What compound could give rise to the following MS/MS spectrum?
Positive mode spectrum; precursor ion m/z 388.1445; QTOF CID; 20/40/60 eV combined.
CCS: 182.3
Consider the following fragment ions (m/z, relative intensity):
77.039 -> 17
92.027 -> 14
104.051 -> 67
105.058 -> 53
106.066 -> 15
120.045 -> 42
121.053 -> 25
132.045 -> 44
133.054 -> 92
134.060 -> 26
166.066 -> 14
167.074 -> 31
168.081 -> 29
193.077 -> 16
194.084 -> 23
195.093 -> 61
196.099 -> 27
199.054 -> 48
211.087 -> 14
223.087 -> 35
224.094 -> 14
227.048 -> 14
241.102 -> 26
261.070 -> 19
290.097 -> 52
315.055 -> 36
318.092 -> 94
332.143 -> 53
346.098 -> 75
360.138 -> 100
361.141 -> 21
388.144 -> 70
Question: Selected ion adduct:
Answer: [M+H]+
Question: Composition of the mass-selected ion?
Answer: C18H22N5O3S+
Question: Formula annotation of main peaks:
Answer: 346.098 C15H16N5O3S+; 315.055 C14H11N4O3S+; 241.102 C11H17N2O2S+; 132.045 C8H6NO+; 120.045 C7H6NO+; 105.058 C7H7N+; 104.051 C7H6N+; 77.039 C6H5+
Question: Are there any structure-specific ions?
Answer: 77.039 = phenyl
Question: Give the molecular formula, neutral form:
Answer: C18H21N5O3S
Question: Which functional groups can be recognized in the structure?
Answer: amide, sulfonamide, benzene ring
Question: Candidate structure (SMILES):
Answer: C(C(=O)Nc1ccc(S(=O)(=O)N(C)C(C)C)cc1)n1nnc2ccccc21
Question: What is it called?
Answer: 2-(1H-1,2,3-benzotriazol-1-yl)-N-{4-[methyl(propan-2-yl)sulfamoyl]phenyl}acetamide
